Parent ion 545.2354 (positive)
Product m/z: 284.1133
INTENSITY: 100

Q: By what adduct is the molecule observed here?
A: [2M+Na]+
Q: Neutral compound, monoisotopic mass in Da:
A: 261.1226
Q: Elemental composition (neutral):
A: C12H15N5O2
Q: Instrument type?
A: Bruker timsTOF Pro 2
Q: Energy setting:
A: 20 eV
Q: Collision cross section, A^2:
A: 228.0
